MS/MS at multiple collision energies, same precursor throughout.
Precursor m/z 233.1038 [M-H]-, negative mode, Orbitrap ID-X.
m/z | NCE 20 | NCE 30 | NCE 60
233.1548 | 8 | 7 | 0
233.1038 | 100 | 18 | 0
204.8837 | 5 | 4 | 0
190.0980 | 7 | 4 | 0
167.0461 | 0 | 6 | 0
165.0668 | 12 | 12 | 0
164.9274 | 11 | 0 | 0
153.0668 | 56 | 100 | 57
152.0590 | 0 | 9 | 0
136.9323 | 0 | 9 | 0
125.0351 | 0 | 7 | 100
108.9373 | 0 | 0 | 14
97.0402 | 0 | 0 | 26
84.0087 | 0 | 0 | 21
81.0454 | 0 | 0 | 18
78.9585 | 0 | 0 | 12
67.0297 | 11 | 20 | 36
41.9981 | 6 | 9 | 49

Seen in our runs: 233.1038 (C11H13N4O2-) tops the low-energy scan, 125.0351 (C5H5N2O2-) tops the high-energy scan.
Question: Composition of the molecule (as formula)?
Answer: C11H14N4O2
Question: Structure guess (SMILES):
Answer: O=C1NC(Cc2cnc[nH]2)C(=O)N2CCCC12
Question: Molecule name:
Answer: Cyclo(his-pro)
